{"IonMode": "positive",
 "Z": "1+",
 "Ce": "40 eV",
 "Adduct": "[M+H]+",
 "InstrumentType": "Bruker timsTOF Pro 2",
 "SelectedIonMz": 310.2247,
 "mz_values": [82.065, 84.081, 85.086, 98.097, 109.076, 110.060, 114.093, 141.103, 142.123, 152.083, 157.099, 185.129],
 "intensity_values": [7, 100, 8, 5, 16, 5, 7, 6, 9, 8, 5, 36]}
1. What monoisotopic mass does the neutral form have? 309.2165
2. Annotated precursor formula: C15H28N5O2+
3. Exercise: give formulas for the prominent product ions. 185.129 C9H17N2O2+, 152.083 C7H10N3O+, 142.123 C8H16NO+, 109.076 C6H9N2+, 84.081 C5H10N+
4. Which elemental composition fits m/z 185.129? C9H17N2O2+
5. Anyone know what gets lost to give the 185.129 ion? C6H11N3
6. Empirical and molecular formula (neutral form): C15H27N5O2
7. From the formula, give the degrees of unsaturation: 5
8. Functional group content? alcohol, tertiary amine, urea, pyrrolidine, pyrazole
9. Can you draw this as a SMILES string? CC1C(N(C)CCO)CCN1C(=O)NCCc1cnn(C)c1
